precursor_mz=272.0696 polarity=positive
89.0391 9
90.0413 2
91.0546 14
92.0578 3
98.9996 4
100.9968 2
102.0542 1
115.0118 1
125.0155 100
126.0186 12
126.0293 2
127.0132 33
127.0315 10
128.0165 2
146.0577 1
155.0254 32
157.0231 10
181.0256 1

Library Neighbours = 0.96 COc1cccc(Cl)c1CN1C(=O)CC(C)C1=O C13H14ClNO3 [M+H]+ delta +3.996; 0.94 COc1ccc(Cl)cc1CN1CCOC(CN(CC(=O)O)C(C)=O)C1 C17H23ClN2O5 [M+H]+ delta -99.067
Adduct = [M+H]+
Formula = C12H14ClNO4
Fragments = 155.0254 C8H8ClO+; 125.0155 C7H6Cl+; 91.0546 C7H7+
Diagnostic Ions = 125.0155 = chlorobenzyl
Groups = carboxylic acid, amide, benzene ring, aryl chloride
Smiles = Cc1c(Cl)cccc1OCC(=O)NC(C)C(=O)O
Name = (2R)-2-[2-(3-chloro-2-methylphenoxy)acetamido]propanoic acid
Instrument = Bruker timsTOF Pro 2
Collision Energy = 40 eV
Ccs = 163.0
